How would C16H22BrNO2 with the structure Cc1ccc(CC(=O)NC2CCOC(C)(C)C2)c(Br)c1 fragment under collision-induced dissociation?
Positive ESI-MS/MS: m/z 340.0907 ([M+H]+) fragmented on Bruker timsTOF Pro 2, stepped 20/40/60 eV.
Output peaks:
67.0548|2 [C5H7+]
69.0705|5 [C5H9+]
74.0610|13 [C3H8NO+]
77.0395|2 [C6H5+]
78.0475|2 [C6H6+]
83.0864|2 [C6H11+]
95.0862|30 [C7H11+]
103.0548|4 [C8H7+]
104.0626|11 [C8H8+]
113.0967|11 [C7H13O+]
182.9809|83 [C8H8Br+]
228.0025|100 [C9H11BrNO+]
284.0287|12 [C12H15BrNO2+]
340.0917|16 [C16H23BrNO2+]
